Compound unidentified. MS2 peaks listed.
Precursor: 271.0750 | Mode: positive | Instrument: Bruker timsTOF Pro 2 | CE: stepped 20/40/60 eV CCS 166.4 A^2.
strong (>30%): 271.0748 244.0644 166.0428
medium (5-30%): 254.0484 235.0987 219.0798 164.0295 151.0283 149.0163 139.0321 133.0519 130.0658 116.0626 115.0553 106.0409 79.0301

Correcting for [M+H]+, the parent compound comes out at 271.0750 - 1.0073 = 270.0677 Da.
The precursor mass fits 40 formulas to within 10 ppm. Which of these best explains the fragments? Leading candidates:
C9H8F2N6O2 +0.2 ppm, 87%
C10H12FN4O2P -1.7 ppm, 87%
C14H11ClN4 +1.8 ppm, 93%
C11H12ClFN4O -2.4 ppm, 93%
Tied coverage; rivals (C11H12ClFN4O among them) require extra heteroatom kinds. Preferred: C14H11ClN4, +1.8 ppm, RDBE 11.
Assign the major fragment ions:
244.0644 C13H11ClN3+, loss of hydrogen cyanide (CHN)
235.0987 C14H11N4+, loss of hydrogen chloride (ClH)
166.0428 C9H9ClN+, loss of C5H3N3
149.0163 C9H6Cl+, loss of C5H6N4
115.0553 C9H7+, loss of C5H5ClN4
Fragment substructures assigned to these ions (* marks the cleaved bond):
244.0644 *c1nccnc1N1CCc2cc(Cl)ccc2C1
235.0987 *c1ccc2c(c1)CCN(c1nccnc1C#N)C2
166.0428 *N1CCc2cc(Cl)ccc2C1
149.0163 *CCc1cc(Cl)ccc1C*
Pretty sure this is c1c(Cl)ccc2c1CCN(c1nccnc1C#N)C2 - formula checks out as C14H11ClN4.
